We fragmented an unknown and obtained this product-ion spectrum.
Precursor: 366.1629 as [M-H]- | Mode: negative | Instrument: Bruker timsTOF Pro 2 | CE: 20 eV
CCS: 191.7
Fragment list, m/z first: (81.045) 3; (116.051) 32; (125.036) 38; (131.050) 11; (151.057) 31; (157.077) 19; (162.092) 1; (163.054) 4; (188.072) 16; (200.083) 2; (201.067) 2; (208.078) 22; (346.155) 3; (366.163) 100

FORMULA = C21H22FN3O2
SMILES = Cc1cc(C(=O)NCC(CO)Cc2ccccc2F)nn1-c1ccccc1
